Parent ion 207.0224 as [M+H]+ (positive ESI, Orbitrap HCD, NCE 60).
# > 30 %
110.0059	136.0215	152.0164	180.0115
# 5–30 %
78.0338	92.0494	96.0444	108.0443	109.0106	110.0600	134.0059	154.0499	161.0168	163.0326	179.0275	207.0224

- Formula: C9H6N2O2S
- Tentative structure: O=C(O)c1ccc(-c2cscn2)nc1
